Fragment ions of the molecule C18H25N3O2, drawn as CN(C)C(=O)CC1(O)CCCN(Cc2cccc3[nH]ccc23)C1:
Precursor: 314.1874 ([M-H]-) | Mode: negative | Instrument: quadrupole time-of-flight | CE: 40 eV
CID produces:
+++ (over 30%) | 130.066 129.058 227.119
++ (5 to 30%) | 296.173 86.060
+ (up to 5%) | 314.190 96.044
CCS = 170.3
